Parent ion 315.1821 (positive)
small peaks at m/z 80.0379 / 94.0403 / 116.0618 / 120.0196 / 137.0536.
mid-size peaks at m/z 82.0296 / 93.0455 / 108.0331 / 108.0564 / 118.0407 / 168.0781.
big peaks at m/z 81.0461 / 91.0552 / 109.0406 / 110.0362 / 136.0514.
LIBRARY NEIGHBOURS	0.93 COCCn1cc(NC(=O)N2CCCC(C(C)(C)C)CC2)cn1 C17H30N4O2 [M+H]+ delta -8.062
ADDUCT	[M+H]+
CANDIDATE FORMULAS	C17H22N4O2 (+1.7 ppm), C16H27ClN2O2 (-4.1 ppm), C11H27ClN4O4 (+8.7 ppm); 28 CHNOPSFCl formulas within 10 ppm
FORMULA	C17H22N4O2
FRAGMENTS	168.0781 C7H10N3O2+, 136.0514 C6H6N3O+, 110.0362 C4H4N3O+, 109.0406 C5H5N2O+, 108.0564 C5H6N3+, 93.0455 C5H5N2+, 91.0552 C7H7+, 81.0461 C4H5N2+
DIAGNOSTIC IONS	91.0552 = benzyl/tropylium
NAME	N-[1-(2-methoxyethyl)-1H-pyrazol-4-yl]-3-methyl-2-phenylazetidine-1-carboxamide
SMILES	COCCn1cc(NC(=O)N2CC(C)C2c2ccccc2)cn1
INSTRUMENT	Bruker timsTOF Pro 2
COLLISION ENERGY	60 eV
CCS	181.2
